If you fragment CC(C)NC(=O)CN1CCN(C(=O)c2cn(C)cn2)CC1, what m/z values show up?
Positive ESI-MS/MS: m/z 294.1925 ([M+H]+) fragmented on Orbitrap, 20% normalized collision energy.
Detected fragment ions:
99.0917 62
127.0503 11
152.0819 50
207.1243 100
235.1194 3
251.1506 8
294.1927 85
